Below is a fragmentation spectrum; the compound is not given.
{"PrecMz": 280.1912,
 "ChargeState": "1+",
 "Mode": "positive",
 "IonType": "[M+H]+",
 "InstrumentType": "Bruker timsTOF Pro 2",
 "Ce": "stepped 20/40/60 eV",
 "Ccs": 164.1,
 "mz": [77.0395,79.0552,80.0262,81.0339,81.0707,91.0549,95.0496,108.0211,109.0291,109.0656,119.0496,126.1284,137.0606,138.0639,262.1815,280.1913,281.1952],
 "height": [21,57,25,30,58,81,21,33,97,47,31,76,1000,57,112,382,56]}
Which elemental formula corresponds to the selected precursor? C16H26NO3+. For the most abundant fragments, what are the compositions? 262.1815 C16H24NO2+, 137.0606 C8H9O2+, 126.1284 C8H16N+, 109.0656 C7H9O+, 109.0291 C6H5O2+, 91.0549 C7H7+, 81.0707 C6H9+, 79.0552 C6H7+. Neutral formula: C16H25NO3. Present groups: amide, alcohol, furan. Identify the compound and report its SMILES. OC1CCN(C(=O)c2ccoc2CCC)CC(C)(C)C1.
